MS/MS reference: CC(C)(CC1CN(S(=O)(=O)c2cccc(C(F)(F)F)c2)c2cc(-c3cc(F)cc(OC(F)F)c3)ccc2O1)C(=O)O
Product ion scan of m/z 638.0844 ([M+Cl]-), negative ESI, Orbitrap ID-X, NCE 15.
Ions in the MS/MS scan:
Big peaks [30-100%]: 208.989 [C7H4F3O2S-] 602.106 [C27H22F6NO6S-]
Mid-size peaks [5-30%]: 570.095
